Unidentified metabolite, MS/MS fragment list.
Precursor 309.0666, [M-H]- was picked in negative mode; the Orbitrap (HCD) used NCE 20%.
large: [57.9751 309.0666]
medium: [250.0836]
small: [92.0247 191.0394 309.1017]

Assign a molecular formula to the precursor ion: C13H9N8S-. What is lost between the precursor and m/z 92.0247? C9H7N5S. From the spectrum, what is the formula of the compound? C13H10N8S. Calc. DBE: 13. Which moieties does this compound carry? nitrile, pyridine, pyrimidine. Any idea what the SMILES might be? Cn1c(Sc2ncc(C#N)c(N)n2)nnc1-c1ccncc1.
